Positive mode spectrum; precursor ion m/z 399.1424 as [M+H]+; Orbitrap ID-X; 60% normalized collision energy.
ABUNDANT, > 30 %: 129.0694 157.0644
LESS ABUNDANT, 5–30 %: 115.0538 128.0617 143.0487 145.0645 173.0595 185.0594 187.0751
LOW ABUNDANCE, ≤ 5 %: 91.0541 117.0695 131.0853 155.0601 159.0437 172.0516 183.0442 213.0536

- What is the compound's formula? C22H22O7
- State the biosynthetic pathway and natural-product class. Shikimates and Phenylpropanoids; Lignans
- Which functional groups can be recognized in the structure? lactone; methoxy; benzene ring
- Identified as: Deoxypodophyllotoxin
- Molecular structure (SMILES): COc1cc(C2c3cc4c(cc3CC3COC(=O)C32)OCO4)cc(OC)c1OC
- Has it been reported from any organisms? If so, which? Anthriscus sylvestris, Podophyllum peltatum, Sinopodophyllum hexandrum, Hernandia ovigera and 24 more
